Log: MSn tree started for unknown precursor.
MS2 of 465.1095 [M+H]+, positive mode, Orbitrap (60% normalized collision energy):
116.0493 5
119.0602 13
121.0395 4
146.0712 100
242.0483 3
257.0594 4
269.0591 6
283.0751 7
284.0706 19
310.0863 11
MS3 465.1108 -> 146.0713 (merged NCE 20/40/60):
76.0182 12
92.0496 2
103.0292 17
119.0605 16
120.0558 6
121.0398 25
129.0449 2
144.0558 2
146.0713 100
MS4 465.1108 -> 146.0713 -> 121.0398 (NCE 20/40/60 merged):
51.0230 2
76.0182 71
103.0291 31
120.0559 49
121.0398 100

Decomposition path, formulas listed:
C22H19Cl2N8+ -(C14H11Cl2N5)-> C8H8N3+
Give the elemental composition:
C22H18Cl2N8
What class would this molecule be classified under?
Diazines / Pyrimidines and pyrimidine derivatives
Structure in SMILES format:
Cc1cnc(-c2cnc(NCCNc3ccc(C#N)cn3)nc2-c2ccc(Cl)cc2Cl)[nH]1
